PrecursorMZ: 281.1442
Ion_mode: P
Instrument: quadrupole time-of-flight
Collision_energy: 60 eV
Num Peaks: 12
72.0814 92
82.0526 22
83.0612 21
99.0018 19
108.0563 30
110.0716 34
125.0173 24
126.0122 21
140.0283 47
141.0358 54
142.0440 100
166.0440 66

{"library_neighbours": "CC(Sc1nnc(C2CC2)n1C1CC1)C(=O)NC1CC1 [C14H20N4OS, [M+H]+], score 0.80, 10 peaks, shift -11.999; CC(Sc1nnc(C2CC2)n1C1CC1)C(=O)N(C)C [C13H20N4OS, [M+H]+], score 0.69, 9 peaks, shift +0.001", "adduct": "[M+H]+", "neutral_mass": "280.1358", "formula": "C13H20N4OS", "fragments": "166.0440 C7H8N3S+; 142.0440 C5H8N3S+; 140.0283 C5H6N3S+; 125.0173 C5H5N2S+; 110.0716 C5H8N3+; 108.0563 C5H6N3+; 72.0814 C4H10N+", "rdbe": "6", "smiles": "CCNC(=O)C(C)Sc1nnc(C2CC2)n1C1CC1"}
